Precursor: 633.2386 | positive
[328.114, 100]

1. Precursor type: [2M+Na]+
2. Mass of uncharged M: 305.1239
3. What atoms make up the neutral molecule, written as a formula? C14H18F3NO3
4. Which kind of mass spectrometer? Bruker timsTOF Pro 2
5. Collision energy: 40 eV
6. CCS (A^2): 250.5
